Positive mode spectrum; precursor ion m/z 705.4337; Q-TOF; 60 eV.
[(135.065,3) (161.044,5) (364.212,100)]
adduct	[2M+Na]+
neutral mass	341.2216
formula	C19H27N5O
smiles	Cn1cnc(CNC(=O)NC(CC2CCCCC2)c2ccccc2)n1
